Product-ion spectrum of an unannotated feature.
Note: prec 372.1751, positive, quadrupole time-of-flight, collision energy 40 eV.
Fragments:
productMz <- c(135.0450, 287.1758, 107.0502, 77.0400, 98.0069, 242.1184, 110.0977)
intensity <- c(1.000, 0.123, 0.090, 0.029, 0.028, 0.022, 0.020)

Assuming [M+H]+, subtracting the adduct gives 372.1751 - 1.0073 = 371.1678 Da for the neutral.
Taking C20H25N3O2S from the 69 candidates at 10 ppm (+2.9 ppm error, RDBE 10).
Annotated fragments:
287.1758 C17H23N2O2+, loss of C3H3NS
135.0450 C8H7O2+, loss of C12H19N3S; methylenedioxybenzyl or methoxybenzoyl
107.0502 C7H7O+, loss of C13H19N3OS
Possible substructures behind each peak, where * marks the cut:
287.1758 *CN(C)C1CC12CCN(C(=O)c1cccc(OC)c1)CC2
135.0450 *C(=O)c1cccc(OC)c1
107.0502 *c1cccc(OC)c1
Result: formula C20H25N3O2S, SMILES COc1cccc(C(=O)N2CCC3(CC2)CC3N(C)Cc2nccs2)c1
